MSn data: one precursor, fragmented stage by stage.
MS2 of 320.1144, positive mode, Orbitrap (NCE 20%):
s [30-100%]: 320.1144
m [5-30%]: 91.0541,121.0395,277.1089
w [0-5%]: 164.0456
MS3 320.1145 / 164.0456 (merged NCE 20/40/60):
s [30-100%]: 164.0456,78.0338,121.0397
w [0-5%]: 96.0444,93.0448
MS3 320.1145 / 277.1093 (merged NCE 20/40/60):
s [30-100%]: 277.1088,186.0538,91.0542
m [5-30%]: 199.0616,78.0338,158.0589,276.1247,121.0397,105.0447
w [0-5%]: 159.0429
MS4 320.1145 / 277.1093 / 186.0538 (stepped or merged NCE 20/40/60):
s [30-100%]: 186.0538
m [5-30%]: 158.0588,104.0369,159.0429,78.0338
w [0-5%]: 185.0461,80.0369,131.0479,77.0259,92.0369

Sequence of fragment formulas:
C17H14N5O2+, minus C10H8N2 gives C7H6N3O2+
C17H14N5O2+, minus CHNO gives C16H13N4O+
- How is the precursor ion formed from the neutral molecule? [M+H]+
- Identify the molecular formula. C17H13N5O2
- Top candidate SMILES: O=c1nc(Oc2cnn(Cc3ccccc3)c2)[nH]c2cnccc12
